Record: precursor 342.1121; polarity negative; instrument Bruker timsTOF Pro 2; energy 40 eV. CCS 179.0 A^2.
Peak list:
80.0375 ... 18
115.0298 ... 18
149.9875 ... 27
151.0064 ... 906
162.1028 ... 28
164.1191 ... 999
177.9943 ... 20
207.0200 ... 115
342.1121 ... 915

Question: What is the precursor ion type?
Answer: [M-H]-
Question: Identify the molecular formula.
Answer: C17H18ClN5O
Question: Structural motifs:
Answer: amide, benzene ring, piperidine, imidazole, pyrazole, aryl chloride
Question: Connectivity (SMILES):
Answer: O=C(c1n[nH]c2ccc(Cl)cc12)N1CCC(Cc2ncc[nH]2)CC1
